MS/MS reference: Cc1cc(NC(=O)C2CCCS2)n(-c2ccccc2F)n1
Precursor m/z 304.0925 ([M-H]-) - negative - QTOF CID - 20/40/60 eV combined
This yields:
117.0456 3, 143.0615 38, 155.0489 28, 170.0725 100, 256.0550 8, 284.0859 6, 304.0928 27
CCS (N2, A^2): 172.5
